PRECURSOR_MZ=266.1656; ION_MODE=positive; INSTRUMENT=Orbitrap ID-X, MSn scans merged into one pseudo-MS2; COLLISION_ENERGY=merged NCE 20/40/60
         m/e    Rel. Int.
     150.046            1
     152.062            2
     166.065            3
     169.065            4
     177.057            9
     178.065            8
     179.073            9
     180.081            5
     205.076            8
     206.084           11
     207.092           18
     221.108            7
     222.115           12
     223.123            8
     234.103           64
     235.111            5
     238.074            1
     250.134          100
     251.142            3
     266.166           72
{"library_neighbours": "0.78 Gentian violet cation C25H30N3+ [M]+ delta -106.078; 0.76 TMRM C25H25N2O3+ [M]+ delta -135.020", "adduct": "[M+H]+", "neutral_mass": "265.1579", "formula": "C17H19N3", "fragments": "250.134 C16H16N3+, 222.115 C15H14N2+, 207.092 C14H11N2+, 206.084 C14H10N2+, 179.073 C13H9N+", "groups": "aniline nitrogen; benzene ring; pyridine", "smiles": "CN(C)c1ccc2cc3ccc(N(C)C)cc3nc2c1", "name": "Acridine orange"}
